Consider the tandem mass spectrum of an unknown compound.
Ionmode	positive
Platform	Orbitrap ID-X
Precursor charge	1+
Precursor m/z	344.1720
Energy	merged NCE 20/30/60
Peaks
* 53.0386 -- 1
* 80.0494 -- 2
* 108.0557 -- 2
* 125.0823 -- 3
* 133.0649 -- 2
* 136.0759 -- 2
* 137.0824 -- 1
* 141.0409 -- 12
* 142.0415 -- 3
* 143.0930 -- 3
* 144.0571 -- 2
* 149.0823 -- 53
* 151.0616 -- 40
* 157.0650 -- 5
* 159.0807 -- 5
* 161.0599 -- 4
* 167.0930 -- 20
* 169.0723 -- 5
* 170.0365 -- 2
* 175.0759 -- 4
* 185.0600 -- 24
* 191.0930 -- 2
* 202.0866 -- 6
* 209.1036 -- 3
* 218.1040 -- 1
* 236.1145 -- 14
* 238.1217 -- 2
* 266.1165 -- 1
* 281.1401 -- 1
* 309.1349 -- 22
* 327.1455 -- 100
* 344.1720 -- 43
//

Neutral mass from [M+H]+: 344.1720 - 1.0073 = 343.1647 Da.
Tolerance 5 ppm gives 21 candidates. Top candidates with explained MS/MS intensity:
C17H21N5O3 +0.8 ppm, 94%
C12H22ClN9O +3.3 ppm, 57%
C11H22N9O2P +3.8 ppm, 65%
We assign C17H21N5O3, which fits the MS/MS peaks best (+0.8 ppm; RDBE = 10).
Key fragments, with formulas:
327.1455 C17H19N4O3+, loss of ammonia (H3N)
309.1349 C17H17N4O2+, loss of H5NO
185.0600 C12H9O2+, loss of C5H13N5O
151.0616 C6H7N4O+, loss of C11H15NO2
149.0823 C7H9N4+, loss of C10H13NO3
For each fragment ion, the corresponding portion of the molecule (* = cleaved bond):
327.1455 *C(=O)C1=C(C)Nc2nc(CCCO)nn2C1c1ccc(OC)cc1
309.1349 *CCCc1nc2n(n1)C(c1ccc(OC)cc1)C(C(*)=O)=C(C)N2
Verdict: 2-(3-Hydroxypropyl)-7-(4-methoxyphenyl)-5-methyl-4,7-dihydro-[1,2,4]triazolo[1,5-a]pyrimidine-6-carboxamide, formula C17H21N5O3, SMILES c1cc(C2C(C(N)=O)=C(C)Nc3nc(CCCO)nn32)ccc1OC.
